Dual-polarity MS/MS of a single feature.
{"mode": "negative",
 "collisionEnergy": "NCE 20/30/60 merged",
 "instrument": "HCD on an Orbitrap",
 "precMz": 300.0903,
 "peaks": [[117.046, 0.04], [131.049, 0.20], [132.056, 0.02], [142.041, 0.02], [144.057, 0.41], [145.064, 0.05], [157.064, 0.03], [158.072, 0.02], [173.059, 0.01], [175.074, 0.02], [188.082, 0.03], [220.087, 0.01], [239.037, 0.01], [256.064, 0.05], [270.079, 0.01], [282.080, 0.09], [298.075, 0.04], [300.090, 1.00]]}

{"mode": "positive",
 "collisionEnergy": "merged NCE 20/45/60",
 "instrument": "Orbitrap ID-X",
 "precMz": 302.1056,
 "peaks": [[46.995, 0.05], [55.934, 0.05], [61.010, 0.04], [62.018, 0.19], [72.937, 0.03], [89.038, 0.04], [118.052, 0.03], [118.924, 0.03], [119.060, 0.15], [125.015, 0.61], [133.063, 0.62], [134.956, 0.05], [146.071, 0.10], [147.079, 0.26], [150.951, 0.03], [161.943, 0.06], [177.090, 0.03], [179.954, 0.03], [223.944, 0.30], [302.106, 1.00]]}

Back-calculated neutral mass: 301.0976 from 300.0903 as [M-H]-; 301.0983 from 302.1056 as [M+H]+.
Provide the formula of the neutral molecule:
C16H16ClN3O
Peak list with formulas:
from the [M-H]- precursor, 282.080 C16H13ClN3-; 256.064 C14H11ClN3-; 145.064 C8H7N3-; 144.057 C8H6N3-; 131.049 C7H5N3-
Report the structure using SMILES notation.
OCCNc1nc2ccccc2n1Cc1cccc(Cl)c1
